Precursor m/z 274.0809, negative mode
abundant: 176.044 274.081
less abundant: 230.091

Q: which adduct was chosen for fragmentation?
[M-H]-
Exact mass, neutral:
275.0882
Formulas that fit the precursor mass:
C11H12F3N3O2 (+0.1 ppm), C16H15ClFN (+1.7 ppm), C12H16F2NO2P (-1.8 ppm), C8H14ClN7O2 (-5.7 ppm), C13H13N3O4 (-8.8 ppm); 27 CHNOPSFCl formulas within 10 ppm
Provide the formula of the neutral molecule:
C11H12F3N3O2
State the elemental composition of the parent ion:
C11H11F3N3O2-
Peak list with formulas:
230.091 C10H11F3N3-; 176.044 C6H5F3N3-
Structure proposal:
c1(C)nc(NCC2(C(=O)O)CC2)cc(C(F)(F)F)n1
Compound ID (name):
1-({[2-methyl-6-(trifluoromethyl)pyrimidin-4-yl]amino}methyl)cyclopropane-1-carboxylic acid
Which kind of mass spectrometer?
Bruker timsTOF Pro 2
Which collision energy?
20 eV
CCS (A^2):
162.8
